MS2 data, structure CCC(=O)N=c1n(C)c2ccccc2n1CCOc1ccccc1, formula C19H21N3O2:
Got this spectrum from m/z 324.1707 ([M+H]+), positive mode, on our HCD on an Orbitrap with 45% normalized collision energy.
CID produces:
121.065;6[C8H9O+]  147.079;88[C8H9N3+]  148.087;13[C8H10N3+]  174.103;8[C10H12N3+]  175.111;13  202.098;2[C11H12N3O+]  268.145;100[C16H18N3O+]
